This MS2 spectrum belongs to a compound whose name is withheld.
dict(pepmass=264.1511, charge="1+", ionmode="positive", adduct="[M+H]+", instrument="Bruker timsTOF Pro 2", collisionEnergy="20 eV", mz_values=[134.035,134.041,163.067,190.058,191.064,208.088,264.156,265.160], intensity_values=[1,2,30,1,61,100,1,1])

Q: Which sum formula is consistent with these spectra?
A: C14H18FN3O
Q: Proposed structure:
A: CC(C)(C)N(CC(N)=O)Cc1ccc(F)cc1C#N
